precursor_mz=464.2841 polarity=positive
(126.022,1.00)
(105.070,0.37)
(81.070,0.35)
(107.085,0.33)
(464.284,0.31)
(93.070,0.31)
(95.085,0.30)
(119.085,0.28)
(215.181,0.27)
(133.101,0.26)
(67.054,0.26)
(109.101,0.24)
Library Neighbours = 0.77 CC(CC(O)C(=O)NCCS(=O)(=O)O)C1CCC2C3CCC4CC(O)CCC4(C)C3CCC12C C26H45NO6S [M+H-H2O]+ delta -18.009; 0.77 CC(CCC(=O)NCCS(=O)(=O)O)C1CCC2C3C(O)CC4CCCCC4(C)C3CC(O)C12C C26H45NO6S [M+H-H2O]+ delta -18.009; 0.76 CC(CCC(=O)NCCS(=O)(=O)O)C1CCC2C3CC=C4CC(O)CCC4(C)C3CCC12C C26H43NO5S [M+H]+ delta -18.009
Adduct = [M+H-2H2O]+
Formula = C26H45NO6S
Class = Lipids and lipid-like molecules > Steroids and steroid derivatives > Bile acids, alcohols and derivatives
Np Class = Terpenoids > Steroids
Name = Taurodeoxycholic acid
Smiles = CC(CCC(=O)NCCS(=O)(=O)O)C1CCC2C3CCC4CC(O)CCC4(C)C3CC(O)C12C
Reported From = Homo sapiens
Instrument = Orbitrap ID-X
Collision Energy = merged NCE 20/30/60
